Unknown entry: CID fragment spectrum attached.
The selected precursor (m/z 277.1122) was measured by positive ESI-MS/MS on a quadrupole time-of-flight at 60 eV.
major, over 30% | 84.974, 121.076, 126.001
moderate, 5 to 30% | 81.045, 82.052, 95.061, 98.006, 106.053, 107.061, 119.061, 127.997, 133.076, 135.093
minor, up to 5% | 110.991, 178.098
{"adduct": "[M+H]+", "formula": "C13H16N4OS", "smiles": "Cc1nscc1C(=O)NCC1CCc2nccn2C1"}
